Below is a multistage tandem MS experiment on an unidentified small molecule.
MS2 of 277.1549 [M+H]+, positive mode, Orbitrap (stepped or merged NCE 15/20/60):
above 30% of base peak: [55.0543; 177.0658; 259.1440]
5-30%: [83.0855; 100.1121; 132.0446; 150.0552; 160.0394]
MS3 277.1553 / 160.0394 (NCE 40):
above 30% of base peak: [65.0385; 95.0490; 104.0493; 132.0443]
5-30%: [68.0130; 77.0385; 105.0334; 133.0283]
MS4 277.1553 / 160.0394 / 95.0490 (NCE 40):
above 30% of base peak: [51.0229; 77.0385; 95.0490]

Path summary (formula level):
C15H21N2O3+, minus C6H15NO gives C9H6NO2+
Chemical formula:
C15H20N2O3
Identify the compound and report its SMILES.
CC(C)(O)C(C)(C)NC(=O)Cc1noc2ccccc12
